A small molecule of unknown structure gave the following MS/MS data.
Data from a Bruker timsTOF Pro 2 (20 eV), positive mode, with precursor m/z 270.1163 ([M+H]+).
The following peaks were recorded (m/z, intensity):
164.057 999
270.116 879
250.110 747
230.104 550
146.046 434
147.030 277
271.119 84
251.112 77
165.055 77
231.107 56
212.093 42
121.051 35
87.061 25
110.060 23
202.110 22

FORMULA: C11H13F2N5O
GROUPS: amide, pyrimidine
SMILES: CC(F)(F)C(C)(C)NC(=O)c1nc2ncccn2n1
